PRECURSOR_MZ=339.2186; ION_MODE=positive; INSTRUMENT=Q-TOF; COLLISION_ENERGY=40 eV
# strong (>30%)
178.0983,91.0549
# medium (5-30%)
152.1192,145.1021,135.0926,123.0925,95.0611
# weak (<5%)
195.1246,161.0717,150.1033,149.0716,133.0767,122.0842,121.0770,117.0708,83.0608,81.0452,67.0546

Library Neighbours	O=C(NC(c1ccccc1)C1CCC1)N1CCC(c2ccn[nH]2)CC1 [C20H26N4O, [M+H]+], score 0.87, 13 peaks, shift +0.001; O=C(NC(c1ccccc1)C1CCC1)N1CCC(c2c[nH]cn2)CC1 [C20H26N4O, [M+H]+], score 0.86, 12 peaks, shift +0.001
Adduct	[M+H]+
Neutral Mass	338.2107
Candidate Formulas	C20H26N4O (+2.0 ppm), C10H27FN10S (-3.4 ppm), C17H30N4OS (-8.0 ppm), C17H36ClO2P (-8.3 ppm), C14H31ClN4O3 (+8.4 ppm); 25 CHNOPSFCl formulas within 10 ppm
Formula	C20H26N4O
Precursor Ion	C20H27N4O+
Fragments	178.0983 C9H12N3O+; 152.1192 C8H14N3+; 135.0926 C8H11N2+; 123.0925 C7H11N2+; 91.0549 C7H7+
Rdbe	10
Smiles	c1cccc(C(NC(=O)N2CCCC(c3ncc[nH]3)C2)C2CCC2)c1
